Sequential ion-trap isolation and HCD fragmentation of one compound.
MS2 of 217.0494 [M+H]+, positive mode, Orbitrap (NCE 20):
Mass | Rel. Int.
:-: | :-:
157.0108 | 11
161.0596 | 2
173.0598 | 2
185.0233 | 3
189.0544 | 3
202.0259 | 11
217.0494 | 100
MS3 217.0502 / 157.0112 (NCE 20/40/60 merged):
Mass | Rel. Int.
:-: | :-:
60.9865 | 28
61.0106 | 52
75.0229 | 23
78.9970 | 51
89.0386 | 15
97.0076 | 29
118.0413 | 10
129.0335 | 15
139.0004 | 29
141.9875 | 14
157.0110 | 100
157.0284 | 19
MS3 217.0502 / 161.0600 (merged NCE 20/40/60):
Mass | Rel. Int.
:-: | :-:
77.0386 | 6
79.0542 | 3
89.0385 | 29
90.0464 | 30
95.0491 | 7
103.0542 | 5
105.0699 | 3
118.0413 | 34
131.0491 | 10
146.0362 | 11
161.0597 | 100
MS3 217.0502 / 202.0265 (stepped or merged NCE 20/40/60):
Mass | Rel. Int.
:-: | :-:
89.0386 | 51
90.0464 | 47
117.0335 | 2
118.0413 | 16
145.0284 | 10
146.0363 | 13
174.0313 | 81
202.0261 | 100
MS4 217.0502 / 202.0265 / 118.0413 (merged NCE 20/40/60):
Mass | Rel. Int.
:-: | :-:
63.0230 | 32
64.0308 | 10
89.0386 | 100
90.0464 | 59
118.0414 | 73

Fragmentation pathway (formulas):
C12H9O4+, minus C2O2 gives C10H9O2+
C12H9O4+, minus CH3 gives C11H6O4+
formula	C12H8O4
class	Furanocoumarins
smiles	COc1c2occc2cc2ccc(=O)oc12
name	methoxsalen
reported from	Ruta graveolens, Pastinaca sativa, Apium graveolens, among others
